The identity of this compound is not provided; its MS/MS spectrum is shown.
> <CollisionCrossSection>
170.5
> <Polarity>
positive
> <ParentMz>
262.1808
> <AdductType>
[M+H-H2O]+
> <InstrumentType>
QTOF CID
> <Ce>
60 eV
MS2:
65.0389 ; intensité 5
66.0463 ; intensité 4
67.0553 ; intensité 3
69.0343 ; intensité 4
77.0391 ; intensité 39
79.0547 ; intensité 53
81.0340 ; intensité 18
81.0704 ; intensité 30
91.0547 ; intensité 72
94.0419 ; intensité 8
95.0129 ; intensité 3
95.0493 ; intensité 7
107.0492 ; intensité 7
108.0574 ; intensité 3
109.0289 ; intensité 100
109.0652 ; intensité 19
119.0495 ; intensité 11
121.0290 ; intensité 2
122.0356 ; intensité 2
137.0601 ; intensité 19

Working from [M+H-H2O]+: M = 262.1808 + 17.0033 = 279.1841 Da.
Entry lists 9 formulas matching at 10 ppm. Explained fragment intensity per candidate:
C9H25N7OS -0.1 ppm, 23%
C16H25NO3 +2.3 ppm, 99%
C10H26N5O2P +6.0 ppm, 37%
C9H22FN7O2 +7.8 ppm, 37%
The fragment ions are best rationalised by C16H25NO3 (delta +2.3 ppm, RDBE 5).
Product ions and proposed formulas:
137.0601 C8H9O2+, loss of C8H15N
109.0652 C7H9O+, loss of C9H15NO
109.0289 C6H5O2+, loss of C10H19N
91.0547 C7H7+, loss of C9H17NO2
81.0704 C6H9+, loss of C10H15NO2
79.0547 C6H7+, loss of C10H17NO2
77.0391 C6H5+, loss of C10H19NO2
Fragments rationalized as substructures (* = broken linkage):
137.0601 *C(=O)c1occc1C(C)C
109.0652 *c1occc1C(C)C
81.0704 *CCCC(*)(C)C
All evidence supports C16H25NO3 with the connectivity CC(C)c1ccoc1C(=O)NCC1(O)CCCC1(C)C.
